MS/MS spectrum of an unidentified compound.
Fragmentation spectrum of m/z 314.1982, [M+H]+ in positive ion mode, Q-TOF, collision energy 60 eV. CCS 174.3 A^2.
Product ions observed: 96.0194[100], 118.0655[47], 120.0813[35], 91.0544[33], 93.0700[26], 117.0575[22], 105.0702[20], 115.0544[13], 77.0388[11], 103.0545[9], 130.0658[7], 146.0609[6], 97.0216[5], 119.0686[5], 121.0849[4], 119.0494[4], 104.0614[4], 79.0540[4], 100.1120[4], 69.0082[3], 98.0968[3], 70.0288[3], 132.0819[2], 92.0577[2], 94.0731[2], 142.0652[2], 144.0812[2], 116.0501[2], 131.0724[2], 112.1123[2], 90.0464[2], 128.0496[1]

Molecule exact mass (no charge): 313.1903. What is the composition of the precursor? C17H24N5O+. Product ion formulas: 120.0813 C8H10N+, 118.0655 C8H8N+, 117.0575 C8H7N+, 115.0544 C9H7+, 105.0702 C8H9+, 96.0194 C3H2N3O+, 93.0700 C7H9+, 91.0544 C7H7+. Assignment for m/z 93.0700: C7H9+. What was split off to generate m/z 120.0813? C9H14N4O. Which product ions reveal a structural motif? 91.0544 = benzyl/tropylium; 77.0388 = phenyl. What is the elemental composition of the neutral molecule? C17H23N5O. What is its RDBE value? 9. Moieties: amide; tertiary amine; benzene ring. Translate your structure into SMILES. O=C(NCc1ccccc1CN1CCCCCC1)c1c[nH]nn1.
